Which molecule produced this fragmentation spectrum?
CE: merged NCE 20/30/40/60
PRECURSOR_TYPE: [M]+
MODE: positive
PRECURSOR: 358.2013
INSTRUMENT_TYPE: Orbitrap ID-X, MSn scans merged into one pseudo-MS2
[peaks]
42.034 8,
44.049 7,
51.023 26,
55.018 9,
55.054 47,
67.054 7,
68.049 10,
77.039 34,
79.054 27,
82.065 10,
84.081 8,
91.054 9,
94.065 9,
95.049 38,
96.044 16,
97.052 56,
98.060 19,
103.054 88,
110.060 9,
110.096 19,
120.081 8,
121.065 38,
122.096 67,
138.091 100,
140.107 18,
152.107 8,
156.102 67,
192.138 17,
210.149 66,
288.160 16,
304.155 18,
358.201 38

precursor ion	C21H28NO4+
fragments	210.149 C12H20NO2+; 156.102 C8H14NO2+; 138.091 C8H12NO+; 122.096 C8H12N+; 103.054 C8H7+
diagnostic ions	77.039 = phenyl
formula	C21H28NO4+
class	Hydroxy acids and derivatives / Beta hydroxy acids and derivatives
smiles	c1(C(CO)C(=O)OC2CC3C4OC4C(C2)[N+]3(C)CC2CC2)ccccc1
name	cimetropium
